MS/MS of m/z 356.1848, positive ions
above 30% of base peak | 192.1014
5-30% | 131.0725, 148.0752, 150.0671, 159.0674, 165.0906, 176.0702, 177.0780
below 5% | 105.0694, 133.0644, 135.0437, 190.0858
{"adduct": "[M+H]+", "candidate_formulas": "C16H34ClNOS2 (+1.4 ppm), C15H34NO2PS2 (+1.9 ppm), C21H25NO4 (-2.4 ppm), C13H27ClFN5O3 (-3.2 ppm), C14H31ClN3O3P (-4.6 ppm); 22 CHNOPSFCl formulas within 5 ppm", "formula": "C21H25NO4", "fragments": "192.1014 C11H14NO2+; 177.0780 C10H11NO2+; 176.0702 C10H10NO2+", "groups": "methoxy; tertiary amine; benzene ring", "name": "Rotundine", "smiles": "COc1cc2c(cc1OC)C1Cc3ccc(OC)c(OC)c3CN1CC2", "reported_from": "Corydalis cava, Stephania venosa, Corydalis yanhusuo, Corydalis pallida and 47 more", "instrument": "Orbitrap ID-X", "collision_energy": "60% (normalized)"}
